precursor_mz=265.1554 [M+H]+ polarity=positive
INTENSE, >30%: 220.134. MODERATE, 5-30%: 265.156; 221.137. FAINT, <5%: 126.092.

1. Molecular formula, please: C14H20N2O3
2. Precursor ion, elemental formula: C14H21N2O3+
3. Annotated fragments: 220.134 C13H18NO2+
4. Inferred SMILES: CC1OCCN(CCOc2ccccc2)C1C(N)=O
5. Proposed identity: (2R,3S)-2-methyl-4-(2-phenoxyethyl)morpholine-3-carboxamide
6. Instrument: Bruker timsTOF Pro 2
7. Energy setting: 20 eV
